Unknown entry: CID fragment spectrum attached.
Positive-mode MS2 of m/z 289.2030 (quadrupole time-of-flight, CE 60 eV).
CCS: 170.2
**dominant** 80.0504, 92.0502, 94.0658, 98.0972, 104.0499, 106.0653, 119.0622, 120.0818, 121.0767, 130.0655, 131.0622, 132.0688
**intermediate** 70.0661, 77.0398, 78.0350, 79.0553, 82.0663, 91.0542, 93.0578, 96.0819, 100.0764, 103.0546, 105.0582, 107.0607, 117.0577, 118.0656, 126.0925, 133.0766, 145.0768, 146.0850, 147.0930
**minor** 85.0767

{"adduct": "[M+H]+", "formula": "C16H24N4O", "groups": "amide, secondary amine, pyridine, piperidine, piperazine", "name": "1-(2-methylpiperidine-3-carbonyl)-2-(pyridin-3-yl)piperazine", "smiles": "CC1NCCCC1C(=O)N1CCNCC1c1cccnc1"}
